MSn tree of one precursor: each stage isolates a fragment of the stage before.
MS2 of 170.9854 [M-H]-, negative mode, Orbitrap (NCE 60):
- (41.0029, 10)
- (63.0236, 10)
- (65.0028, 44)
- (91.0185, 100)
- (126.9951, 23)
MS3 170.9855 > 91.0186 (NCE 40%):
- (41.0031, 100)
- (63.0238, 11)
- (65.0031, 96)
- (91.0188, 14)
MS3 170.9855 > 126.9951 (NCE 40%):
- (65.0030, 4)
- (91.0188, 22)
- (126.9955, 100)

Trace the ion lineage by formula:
C7H4ClO3- -(CHClO2)-> C6H3O-
C7H4ClO3- -(CO2)-> C6H4ClO-
1. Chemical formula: C7H5ClO3
2. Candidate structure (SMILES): c1cc(Cl)cc(O)c1C(=O)O
3. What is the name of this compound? 4-Chlorosalicylic acid
